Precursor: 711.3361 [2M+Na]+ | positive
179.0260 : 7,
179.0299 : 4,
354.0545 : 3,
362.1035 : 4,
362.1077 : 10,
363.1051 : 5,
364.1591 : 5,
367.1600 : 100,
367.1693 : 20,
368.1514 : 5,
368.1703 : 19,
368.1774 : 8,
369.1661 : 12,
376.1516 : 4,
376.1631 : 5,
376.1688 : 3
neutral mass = 344.1736
formula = C19H24N2O4
precursor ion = C38H48N4NaO8+
instrument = Bruker timsTOF Pro 2
collision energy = 40 eV
ccs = 267.0
